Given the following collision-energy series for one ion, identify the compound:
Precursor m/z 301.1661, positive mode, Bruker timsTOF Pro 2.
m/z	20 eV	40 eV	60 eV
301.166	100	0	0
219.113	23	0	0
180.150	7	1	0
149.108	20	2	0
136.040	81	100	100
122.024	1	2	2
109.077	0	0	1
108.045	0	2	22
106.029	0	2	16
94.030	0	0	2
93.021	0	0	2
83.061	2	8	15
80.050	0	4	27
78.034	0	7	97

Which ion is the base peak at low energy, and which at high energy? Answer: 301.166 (C16H21N4O2+) and 136.040 (C7H6NO2+), respectively.
Question: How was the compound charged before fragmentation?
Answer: [M+H]+
Question: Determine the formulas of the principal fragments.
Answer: 219.113 C12H15N2O2+; 149.108 C9H13N2+; 136.040 C7H6NO2+; 108.045 C6H6NO+; 106.029 C6H4NO+; 83.061 C4H7N2+; 80.050 C5H6N+; 78.034 C5H4N+
Question: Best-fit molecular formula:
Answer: C16H20N4O2
Question: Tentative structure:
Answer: COc1ncccc1C(=O)N1CCCCC1c1ccnn1C
